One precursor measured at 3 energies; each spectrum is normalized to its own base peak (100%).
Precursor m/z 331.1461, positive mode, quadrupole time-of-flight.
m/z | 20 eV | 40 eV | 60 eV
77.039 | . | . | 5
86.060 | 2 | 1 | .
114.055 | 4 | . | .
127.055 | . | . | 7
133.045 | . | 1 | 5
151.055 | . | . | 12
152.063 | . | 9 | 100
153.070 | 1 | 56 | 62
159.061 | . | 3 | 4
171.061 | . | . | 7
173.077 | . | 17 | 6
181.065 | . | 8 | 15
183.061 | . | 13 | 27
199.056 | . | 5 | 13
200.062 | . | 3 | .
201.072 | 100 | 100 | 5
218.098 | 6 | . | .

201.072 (C13H10FO+) rules the low-energy spectrum, and 152.063 (C12H8+) rules the high-energy one.
Which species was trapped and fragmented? [M+H]+
Assign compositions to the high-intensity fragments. 201.072 C13H10FO+; 199.056 C13H8FO+; 183.061 C13H8F+; 181.065 C13H9O+; 173.077 C12H10F+; 153.070 C12H9+; 152.063 C12H8+
Which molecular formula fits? C18H19FN2O3
Which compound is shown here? 2-acetamido-N-{[2-(2-fluorophenoxy)phenyl]methyl}propanamide
Which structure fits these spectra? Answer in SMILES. CC(=O)NC(C)C(=O)NCc1ccccc1Oc1ccccc1F
